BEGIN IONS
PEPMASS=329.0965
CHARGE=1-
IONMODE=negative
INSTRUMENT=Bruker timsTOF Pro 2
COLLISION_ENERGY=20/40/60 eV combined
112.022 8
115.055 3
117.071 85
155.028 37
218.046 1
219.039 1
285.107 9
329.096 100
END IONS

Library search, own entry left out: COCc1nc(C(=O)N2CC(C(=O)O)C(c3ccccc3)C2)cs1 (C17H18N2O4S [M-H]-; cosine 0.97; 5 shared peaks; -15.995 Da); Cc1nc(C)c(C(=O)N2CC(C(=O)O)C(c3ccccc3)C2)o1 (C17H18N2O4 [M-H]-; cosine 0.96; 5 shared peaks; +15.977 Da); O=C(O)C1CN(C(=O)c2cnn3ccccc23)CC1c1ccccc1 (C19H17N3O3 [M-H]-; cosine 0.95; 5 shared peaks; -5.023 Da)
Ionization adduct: [M-H]-
Which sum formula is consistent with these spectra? C17H18N2O3S
Detected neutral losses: CO2 (carbon dioxide) to 285.107
What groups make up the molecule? carboxylic acid; amide; benzene ring; pyrrolidine; thiazole
Which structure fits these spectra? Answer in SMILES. Cc1nc(C(=O)N2CC(C(=O)O)C(c3ccccc3)C2)c(C)s1
